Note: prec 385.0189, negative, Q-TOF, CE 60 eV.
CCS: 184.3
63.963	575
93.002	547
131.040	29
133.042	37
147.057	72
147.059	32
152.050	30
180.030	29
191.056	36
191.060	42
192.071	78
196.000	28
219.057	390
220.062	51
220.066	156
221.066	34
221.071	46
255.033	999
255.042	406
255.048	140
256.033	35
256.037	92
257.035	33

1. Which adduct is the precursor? [M-H]-
2. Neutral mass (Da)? 386.0259
3. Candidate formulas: C16H16Cl2N2O3S (+0.8 ppm), C8H14ClF3N4O6S (-3.3 ppm), C13H14Cl2F2N2O5 (+3.6 ppm), C13H12F5N2O2PS (-4.0 ppm), C15H11FO11 (-6.1 ppm); 233 CHNOPSFCl formulas within 10 ppm
4. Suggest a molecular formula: C16H16Cl2N2O3S
5. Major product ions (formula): 255.033 C14H8ClN2O-; 93.002 C2H5O2S-; 63.963 O2S-
6. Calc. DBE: 9
7. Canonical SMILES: CCS(=O)(=O)Nc1ccc(NC(=O)c2c(Cl)cccc2Cl)cc1C
